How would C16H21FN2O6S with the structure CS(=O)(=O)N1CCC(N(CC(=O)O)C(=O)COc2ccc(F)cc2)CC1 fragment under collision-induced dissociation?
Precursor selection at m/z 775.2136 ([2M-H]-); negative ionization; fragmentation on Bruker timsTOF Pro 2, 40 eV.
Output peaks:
387.1033   999 [C16H20FN2O6S-]
275.0707   201 [C10H15N2O5S-]
111.0248   155 [C6H4FO-]
151.0200   47 [C8H4FO2-]
Ion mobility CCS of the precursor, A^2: 267.3
